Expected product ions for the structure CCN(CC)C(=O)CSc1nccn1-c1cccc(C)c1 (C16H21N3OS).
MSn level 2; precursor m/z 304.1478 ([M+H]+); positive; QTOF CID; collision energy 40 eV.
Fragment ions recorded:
- 0-5%: 115.055,188.040 [C10H8N2S+]
- 5-30%: 117.070,130.065,131.074,170.085,189.049 [C10H9N2S+],203.064 [C11H11N2S+],231.059 [C12H11N2OS+]
- 30-100%: 144.082
CCS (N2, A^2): 174.3
